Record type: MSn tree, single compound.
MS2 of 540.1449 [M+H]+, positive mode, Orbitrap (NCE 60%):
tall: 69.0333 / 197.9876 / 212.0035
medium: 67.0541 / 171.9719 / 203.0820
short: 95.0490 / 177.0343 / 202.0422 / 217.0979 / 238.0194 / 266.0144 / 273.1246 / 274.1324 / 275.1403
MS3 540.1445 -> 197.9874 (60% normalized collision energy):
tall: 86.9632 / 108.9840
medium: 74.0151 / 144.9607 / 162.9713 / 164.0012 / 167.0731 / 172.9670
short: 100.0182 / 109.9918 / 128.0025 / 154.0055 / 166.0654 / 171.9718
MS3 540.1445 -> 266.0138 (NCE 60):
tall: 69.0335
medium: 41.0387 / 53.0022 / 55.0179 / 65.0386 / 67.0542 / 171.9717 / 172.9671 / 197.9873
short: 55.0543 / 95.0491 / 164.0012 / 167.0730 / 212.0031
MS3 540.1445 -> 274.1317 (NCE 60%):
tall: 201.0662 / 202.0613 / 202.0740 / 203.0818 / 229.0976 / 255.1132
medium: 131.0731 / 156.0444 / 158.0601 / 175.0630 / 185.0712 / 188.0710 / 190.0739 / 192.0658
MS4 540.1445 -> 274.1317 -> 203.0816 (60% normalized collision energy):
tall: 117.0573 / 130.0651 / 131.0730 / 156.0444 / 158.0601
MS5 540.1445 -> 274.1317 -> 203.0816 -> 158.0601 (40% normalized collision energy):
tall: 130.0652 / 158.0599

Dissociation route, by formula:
C28H28Cl2N3O4+ -(C19H22N2O4)-> C9H6Cl2N+
C28H28Cl2N3O4+ -(C15H18N2O3)-> C13H10Cl2NO+
Elemental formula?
C28H27Cl2N3O4
Predicted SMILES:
n1(C)cc(C(=O)O)c2ccc(N3CCC(OCc4c(-c5c(Cl)cccc5Cl)noc4C4CC4)CC3)cc21
